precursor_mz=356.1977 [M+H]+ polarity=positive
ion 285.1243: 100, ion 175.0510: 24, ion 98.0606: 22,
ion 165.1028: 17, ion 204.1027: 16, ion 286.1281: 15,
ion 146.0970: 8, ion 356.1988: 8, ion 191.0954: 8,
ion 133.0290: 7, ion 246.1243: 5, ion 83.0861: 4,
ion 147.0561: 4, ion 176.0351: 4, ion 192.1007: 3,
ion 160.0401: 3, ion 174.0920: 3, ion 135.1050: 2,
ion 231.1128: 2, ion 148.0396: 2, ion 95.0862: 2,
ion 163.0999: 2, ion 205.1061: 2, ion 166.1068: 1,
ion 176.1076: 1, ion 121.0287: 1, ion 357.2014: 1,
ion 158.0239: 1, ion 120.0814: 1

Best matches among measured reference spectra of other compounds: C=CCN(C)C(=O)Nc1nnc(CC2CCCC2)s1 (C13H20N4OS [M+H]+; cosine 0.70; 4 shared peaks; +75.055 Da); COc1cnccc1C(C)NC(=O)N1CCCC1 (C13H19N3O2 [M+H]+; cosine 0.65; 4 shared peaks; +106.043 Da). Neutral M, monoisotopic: 355.1896. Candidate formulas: C20H25N3O3 (+2.3 ppm), C18H27F2N3S (+3.0 ppm), C12H29N5O5S (+4.2 ppm), C15H25F4N3O2 (+6.0 ppm), C13H30FN5OS2 (+8.0 ppm); 43 CHNOPSFCl formulas within 10 ppm. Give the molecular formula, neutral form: C20H25N3O3. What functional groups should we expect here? amide; benzene ring; pyrrolidine. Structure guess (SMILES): O=C(c1ccc(OCc2noc(C3CCCCC3)n2)cc1)N1CCCC1. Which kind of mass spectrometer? Bruker timsTOF Pro 2. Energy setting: 40 eV. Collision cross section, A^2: 197.2.
